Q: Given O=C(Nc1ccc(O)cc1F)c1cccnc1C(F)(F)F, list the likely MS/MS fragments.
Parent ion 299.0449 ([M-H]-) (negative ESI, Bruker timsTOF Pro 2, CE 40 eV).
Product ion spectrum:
104.0135 (24), 105.0218 (23), 125.0285 (100), 134.0254 (14), 136.0211 (35), 146.0222 (77), 152.0154 (43), 182.0477 (22), 203.0431 (14), 210.0435 (26), 211.0303 (24), 223.0481 (13), 231.0370 (20), 250.0368 (62), 278.0314 (41), 279.0391 (44)
